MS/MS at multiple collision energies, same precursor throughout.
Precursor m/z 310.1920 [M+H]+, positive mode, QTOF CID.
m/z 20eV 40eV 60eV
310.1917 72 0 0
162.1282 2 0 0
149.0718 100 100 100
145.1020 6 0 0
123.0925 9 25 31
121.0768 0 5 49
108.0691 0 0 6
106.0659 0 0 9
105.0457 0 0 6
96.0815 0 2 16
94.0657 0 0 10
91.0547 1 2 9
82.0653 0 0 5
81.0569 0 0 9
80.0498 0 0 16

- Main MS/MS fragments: 149.0718 C8H9N2O+, 123.0925 C7H11N2+, 121.0768 C7H9N2+, 96.0815 C6H10N+, 94.0657 C6H8N+, 80.0498 C5H6N+
- Which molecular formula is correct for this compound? C19H23N3O
- Annotation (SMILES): Cc1ccc(NC(=O)NC(Cc2ccccc2)C2CC2)c(C)n1
